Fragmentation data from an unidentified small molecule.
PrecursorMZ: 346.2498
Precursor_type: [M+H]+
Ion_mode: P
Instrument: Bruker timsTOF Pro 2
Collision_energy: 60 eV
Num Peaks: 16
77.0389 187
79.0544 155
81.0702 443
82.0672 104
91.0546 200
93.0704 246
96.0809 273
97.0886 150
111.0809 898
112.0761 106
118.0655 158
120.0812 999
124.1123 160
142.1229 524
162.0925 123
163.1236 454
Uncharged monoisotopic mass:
345.2416
Looking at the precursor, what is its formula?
C20H32N3O2+
What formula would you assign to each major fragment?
163.1236 C10H15N2+; 142.1229 C8H16NO+; 120.0812 C8H10N+; 111.0809 C7H11O+; 81.0702 C6H9+
Fragment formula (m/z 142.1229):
C8H16NO+
Which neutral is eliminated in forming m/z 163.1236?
C10H17NO2
Peaks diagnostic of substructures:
77.0389 = phenyl
Formula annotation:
C20H31N3O2
rdbe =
7
Groups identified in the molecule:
amide; secondary amine; aniline nitrogen; benzene ring; piperazine
Output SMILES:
CC1(CNCCC(=O)N2CCN(c3ccccc3)CC2)CCOCC1
